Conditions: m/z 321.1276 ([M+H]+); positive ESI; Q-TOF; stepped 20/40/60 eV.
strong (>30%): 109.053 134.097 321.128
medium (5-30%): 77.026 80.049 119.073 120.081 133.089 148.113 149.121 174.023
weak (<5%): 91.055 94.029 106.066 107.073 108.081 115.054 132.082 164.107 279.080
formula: C16H20N2O3S
smiles: COc1ccc(S(=O)(=O)Nc2c(C)cccc2C(C)C)cn1
name: 6-methoxy-N-[2-methyl-6-(propan-2-yl)phenyl]pyridine-3-sulfonamide
